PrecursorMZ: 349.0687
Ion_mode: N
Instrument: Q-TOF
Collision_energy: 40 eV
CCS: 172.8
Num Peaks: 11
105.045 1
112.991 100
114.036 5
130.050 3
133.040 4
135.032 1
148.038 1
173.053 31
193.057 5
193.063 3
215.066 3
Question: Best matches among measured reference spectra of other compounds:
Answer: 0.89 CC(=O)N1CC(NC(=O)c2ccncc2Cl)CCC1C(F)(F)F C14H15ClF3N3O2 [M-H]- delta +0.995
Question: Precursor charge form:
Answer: [M-H]-
Question: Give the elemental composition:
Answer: C13H14ClF3N4O2
Question: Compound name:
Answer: N-[1-acetyl-6-(trifluoromethyl)piperidin-3-yl]-5-chloropyrimidine-4-carboxamide
Question: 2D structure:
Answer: CC(=O)N1CC(NC(=O)c2ncncc2Cl)CCC1C(F)(F)F
